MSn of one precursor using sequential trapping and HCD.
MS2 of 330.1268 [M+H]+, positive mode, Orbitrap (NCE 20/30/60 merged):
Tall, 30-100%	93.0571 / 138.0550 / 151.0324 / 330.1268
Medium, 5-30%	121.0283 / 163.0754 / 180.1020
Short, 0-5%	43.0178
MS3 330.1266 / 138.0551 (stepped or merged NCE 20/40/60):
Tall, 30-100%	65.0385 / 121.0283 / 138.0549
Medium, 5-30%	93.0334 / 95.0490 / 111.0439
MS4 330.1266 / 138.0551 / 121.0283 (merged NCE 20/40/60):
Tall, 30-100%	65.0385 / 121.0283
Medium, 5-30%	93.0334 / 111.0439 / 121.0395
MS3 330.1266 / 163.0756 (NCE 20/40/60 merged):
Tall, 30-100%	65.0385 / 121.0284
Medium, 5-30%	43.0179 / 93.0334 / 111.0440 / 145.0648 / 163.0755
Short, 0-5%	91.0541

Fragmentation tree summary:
C17H20N3O2S+, minus C10H12N2S gives C7H8NO2+, minus H3N gives C7H5O2+
C17H20N3O2S+, minus C7H9N3S gives C10H11O2+
Question: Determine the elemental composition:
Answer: C17H19N3O2S
Question: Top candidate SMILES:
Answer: CC(C)Oc1ccccc1C(=O)NC(=S)NCc1cccnc1
